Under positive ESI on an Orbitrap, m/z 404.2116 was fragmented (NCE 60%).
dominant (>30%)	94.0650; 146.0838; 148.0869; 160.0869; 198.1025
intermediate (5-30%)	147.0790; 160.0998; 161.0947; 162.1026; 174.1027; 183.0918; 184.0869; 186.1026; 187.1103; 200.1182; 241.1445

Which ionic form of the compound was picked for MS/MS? [M+H]+. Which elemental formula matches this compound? C20H29N5O2S. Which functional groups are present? aniline nitrogen, sulfonamide, benzene ring, pyrrolidine, imidazole. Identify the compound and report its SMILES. Cn1c(N2CC3CN(S(=O)(=O)N4CCCCCC4)CC3C2)nc2ccccc21.
